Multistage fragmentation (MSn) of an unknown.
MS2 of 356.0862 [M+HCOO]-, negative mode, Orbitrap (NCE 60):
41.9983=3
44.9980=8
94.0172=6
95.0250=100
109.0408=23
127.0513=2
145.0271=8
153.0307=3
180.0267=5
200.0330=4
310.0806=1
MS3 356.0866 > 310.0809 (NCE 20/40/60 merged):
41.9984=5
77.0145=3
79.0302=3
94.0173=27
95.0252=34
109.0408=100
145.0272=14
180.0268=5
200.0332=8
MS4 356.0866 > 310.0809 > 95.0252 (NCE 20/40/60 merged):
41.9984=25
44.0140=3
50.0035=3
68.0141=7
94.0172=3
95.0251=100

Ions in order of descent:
C15H13F3N3O4- -(CH2O2)-> C14H11F3N3O2- -(C10H8F3NO)-> C4H3N2O-
Which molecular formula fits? C14H12F3N3O2
Putative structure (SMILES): COc1ncc(C(=O)NCc2ccc(C(F)(F)F)cc2)cn1
Record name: 2-METHOXY-N-{[4-(TRIFLUOROMETHYL)PHENYL]METHYL}PYRIMIDINE-5-CARBOXAMIDE
